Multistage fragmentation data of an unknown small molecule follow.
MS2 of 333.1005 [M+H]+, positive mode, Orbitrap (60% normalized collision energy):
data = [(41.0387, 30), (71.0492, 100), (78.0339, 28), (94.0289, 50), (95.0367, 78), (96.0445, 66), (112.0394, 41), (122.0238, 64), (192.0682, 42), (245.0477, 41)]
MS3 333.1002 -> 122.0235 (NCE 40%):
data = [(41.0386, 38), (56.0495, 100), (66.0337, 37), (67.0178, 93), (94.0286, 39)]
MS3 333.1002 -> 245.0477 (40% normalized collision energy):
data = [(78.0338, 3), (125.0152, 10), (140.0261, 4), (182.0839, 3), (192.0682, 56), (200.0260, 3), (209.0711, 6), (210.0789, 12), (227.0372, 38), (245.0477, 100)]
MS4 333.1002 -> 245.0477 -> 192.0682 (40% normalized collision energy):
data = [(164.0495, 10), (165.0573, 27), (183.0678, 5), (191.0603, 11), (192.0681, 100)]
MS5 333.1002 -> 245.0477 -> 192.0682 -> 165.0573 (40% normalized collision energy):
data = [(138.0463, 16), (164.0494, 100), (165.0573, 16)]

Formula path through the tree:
C17H18ClN2O3+ -(C11H14ClNO)-> C6H4NO2+
C17H18ClN2O3+ -(C4H8O2)-> C13H10ClN2O+ -(ClH2O)-> C13H8N2+ -(CHN)-> C12H7N+
{"formula": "C17H17ClN2O3", "smiles": "Cc1ccc(Cl)cc1NC(=O)c1ccnc(OC2CCOC2)c1", "name": "N-(5-chloro-2-methylphenyl)-2-(oxolan-3-yloxy)pyridine-4-carboxamide"}
